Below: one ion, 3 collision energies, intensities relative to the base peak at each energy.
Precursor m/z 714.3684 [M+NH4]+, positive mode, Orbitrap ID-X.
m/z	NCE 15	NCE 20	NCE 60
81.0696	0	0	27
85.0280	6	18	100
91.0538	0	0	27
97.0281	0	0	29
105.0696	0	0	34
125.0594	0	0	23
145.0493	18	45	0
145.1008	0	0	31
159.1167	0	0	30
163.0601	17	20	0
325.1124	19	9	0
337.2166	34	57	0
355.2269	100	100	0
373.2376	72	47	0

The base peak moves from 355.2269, C23H31O3+, at the lowest energy to 85.0280, C4H5O2+, at the highest.
Question: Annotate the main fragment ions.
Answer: 373.2376 C23H33O4+, 355.2269 C23H31O3+, 337.2166 C23H29O2+, 325.1124 C12H21O10+, 163.0601 C6H11O5+, 159.1167 C12H15+, 145.1008 C11H13+, 145.0493 C6H9O4+
Question: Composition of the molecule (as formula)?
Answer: C35H52O14
Question: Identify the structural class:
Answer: Steroids and steroid derivatives / Steroidal glycosides
Question: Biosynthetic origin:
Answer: Terpenoids > Steroids > Cardenolides
Question: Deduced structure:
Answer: CC12CCC(OC3OC(CO)C(O)C(O)C3OC3OC(CO)C(O)C(O)C3O)CC1=CCC1C2CCC2(C)C(C3=CC(=O)OC3)CCC12O
Question: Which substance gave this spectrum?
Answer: Xysmalorin
